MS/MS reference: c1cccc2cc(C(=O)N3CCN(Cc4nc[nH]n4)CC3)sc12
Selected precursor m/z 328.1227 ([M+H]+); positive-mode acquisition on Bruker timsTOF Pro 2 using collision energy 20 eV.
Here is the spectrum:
INTENSE, 30-100%: 161.0061 [C9H5OS+]	259.0907 [C14H15N2OS+]	328.1231 [C16H18N5OS+] | MODERATE, 5-30%: 204.0484 [C11H10NOS+]	285.0812 [C14H13N4OS+]
